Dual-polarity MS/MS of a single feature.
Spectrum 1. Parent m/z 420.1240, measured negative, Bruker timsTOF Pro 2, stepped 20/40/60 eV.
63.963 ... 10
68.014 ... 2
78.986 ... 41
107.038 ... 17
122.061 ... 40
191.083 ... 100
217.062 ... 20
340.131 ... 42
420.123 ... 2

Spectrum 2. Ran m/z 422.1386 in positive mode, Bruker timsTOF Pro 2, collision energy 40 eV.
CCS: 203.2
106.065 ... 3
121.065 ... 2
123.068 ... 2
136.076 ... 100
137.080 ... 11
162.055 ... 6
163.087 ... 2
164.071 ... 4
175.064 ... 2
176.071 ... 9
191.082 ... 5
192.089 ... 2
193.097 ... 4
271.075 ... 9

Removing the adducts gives 421.1313 from 420.1240 as [M-H]-; 421.1313 from 422.1386 as [M+H]+.
{"formula": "C19H23N3O6S", "fragments": "from the [M+H]+ precursor, 191.082 C10H11N2O2+, 176.071 C10H10NO2+, 164.071 C9H10NO2+, 162.055 C9H8NO2+, 136.076 C8H10NO+", "smiles": "COc1cccc(NC(=O)CN(CC(=O)Nc2cccc(OC)c2)S(C)(=O)=O)c1"}
